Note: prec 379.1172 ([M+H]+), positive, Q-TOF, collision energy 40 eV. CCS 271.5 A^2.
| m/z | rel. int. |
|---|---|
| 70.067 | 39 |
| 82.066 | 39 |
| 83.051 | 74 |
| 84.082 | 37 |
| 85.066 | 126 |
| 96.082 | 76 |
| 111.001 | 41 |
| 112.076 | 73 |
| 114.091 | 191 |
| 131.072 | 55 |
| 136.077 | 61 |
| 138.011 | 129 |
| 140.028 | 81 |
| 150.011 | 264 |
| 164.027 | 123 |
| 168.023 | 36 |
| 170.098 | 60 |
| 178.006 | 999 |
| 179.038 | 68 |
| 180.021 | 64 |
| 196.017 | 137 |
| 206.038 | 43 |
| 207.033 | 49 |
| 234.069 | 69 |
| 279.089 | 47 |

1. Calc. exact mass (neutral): 378.1095
2. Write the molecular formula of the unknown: C17H19ClN4O4
3. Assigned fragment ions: 114.091 C6H12NO+; 112.076 C6H10NO+; 96.082 C6H10N+; 85.066 C5H9O+; 83.051 C5H7O+
4. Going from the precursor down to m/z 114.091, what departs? C11H8ClN3O3
5. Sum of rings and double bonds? 10
6. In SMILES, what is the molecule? Clc1ccccc1-n1cc(C(=O)N(CCC(=O)O)CC2CCCO2)nn1
